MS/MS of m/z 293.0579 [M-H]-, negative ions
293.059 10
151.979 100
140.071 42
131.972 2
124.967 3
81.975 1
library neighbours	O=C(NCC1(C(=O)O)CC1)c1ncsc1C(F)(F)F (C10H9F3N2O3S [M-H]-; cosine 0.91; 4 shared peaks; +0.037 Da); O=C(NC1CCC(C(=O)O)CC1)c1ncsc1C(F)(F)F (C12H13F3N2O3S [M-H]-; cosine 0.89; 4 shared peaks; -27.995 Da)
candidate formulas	C11H13F3N2O2S (+0.7 ppm), C14H12F2N2OS (+4.5 ppm), C16H10F4O (-5.4 ppm), C7H13F3N2O7 (-7.9 ppm), C17H11FN2S (+8.4 ppm); 57 CHNOPSFCl formulas within 10 ppm
formula	C11H13F3N2O2S
fragments	151.979 C4HF3NS-, 140.071 C7H10NO2-
smiles	O=C(NCC1(O)CCCC1)c1ncsc1C(F)(F)F
name	N-[(1-hydroxycyclopentyl)methyl]-5-(trifluoromethyl)-1,3-thiazole-4-carboxamide
instrument	Bruker timsTOF Pro 2
collision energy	20 eV
ccs	160.1
